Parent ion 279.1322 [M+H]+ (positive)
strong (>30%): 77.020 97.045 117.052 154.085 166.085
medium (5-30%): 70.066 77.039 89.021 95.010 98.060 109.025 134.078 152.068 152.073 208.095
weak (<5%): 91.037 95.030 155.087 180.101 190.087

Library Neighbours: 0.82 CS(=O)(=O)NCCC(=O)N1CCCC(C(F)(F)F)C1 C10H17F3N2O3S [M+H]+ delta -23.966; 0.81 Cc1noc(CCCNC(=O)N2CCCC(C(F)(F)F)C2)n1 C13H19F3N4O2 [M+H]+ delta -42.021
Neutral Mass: 278.1242
Candidate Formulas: C14H21ClF2O (+0.1 ppm), C9H18F4N2O3 (-1.6 ppm), C12H17F3N2O2 (+2.6 ppm), C17H20ClF (+4.2 ppm), C12H20F2N2OS (-5.5 ppm); 16 CHNOPSFCl formulas within 10 ppm
Formula: C12H17F3N2O2
Fragments: 166.085 C7H11F3N+; 154.085 C6H11F3N+; 152.068 C6H9F3N+; 117.052 C6H7F2+; 77.020 C3H3F2+
Rdbe: 4
Groups: amide; lactam; piperidine; trifluoromethyl
Name: 5-[3-(trifluoromethyl)piperidine-1-carbonyl]piperidin-2-one
Smiles: O=C1CCC(C(=O)N2CCCC(C(F)(F)F)C2)CN1
Instrument: Bruker timsTOF Pro 2
Collision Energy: 60 eV
Ccs: 157.6
